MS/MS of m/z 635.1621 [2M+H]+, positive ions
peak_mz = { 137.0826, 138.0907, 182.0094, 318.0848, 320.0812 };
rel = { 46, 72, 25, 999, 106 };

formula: C14H15N5S2
fragments: 318.0848 C14H16N5S2+; 138.0907 C6H10N4+; 137.0826 C6H9N4+
smiles: Cc1nnc2n1CCN(Cc1csc(-c3ccsc3)n1)C2
name: 4-({3-methyl-5H,6H,7H,8H-[1,2,4]triazolo[4,3-a]pyrazin-7-yl}methyl)-2-(thiophen-3-yl)-1,3-thiazole
instrument: Bruker timsTOF Pro 2
collision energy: 40 eV
ccs: 236.9
